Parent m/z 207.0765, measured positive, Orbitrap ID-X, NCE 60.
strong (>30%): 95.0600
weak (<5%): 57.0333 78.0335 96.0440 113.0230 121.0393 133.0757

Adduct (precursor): [M+H]+. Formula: C10H10N2O3. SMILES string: O=C(O)C1CC1C(=O)Nc1ccncc1.
